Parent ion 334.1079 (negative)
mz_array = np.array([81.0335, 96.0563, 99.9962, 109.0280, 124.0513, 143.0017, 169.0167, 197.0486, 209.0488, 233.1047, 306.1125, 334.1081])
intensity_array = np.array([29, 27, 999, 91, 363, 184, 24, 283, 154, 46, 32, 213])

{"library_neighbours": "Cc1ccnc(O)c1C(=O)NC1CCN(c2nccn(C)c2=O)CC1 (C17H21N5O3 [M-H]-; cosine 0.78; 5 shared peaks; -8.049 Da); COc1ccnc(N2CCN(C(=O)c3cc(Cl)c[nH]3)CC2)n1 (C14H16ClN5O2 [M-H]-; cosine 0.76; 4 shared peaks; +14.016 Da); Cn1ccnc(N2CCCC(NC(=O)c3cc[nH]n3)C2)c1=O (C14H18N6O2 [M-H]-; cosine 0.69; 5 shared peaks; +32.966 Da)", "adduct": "[M-H]-", "formula": "C15H18ClN5O2", "rdbe": "9", "smiles": "Cn1ccnc(N2CCC(NC(=O)c3cc(Cl)c[nH]3)CC2)c1=O", "name": "4-chloro-N-[1-(4-methyl-3-oxo-3,4-dihydropyrazin-2-yl)piperidin-4-yl]-1H-pyrrole-2-carboxamide", "instrument": "Bruker timsTOF Pro 2", "collision_energy": "40 eV", "ccs": "189.2"}
